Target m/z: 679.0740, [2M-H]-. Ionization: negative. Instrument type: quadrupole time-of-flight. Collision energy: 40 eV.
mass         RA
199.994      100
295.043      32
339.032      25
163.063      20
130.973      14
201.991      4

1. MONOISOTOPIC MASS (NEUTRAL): 340.0397
2. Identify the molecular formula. C13H13ClN4O3S
3. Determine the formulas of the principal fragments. 339.032 C13H12ClN4O3S-; 199.994 C8H7ClNOS-; 163.063 C7H7N4O-
4. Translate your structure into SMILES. Clc1c(C)csc1C(=O)N1Cc2nnc(C)n2CC1C(=O)O
